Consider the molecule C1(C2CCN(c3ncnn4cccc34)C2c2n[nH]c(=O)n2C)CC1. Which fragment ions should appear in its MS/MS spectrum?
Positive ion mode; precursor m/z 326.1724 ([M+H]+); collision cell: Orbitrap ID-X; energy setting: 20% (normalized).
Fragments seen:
tall (> 30 %): m/z 326.1726 [C16H20N7O+]
medium (5–30 %): m/z 227.1295 [C13H15N4+], 192.1133 [C10H14N3O+]
short (≤ 5 %): m/z 147.0667 [C7H7N4+]
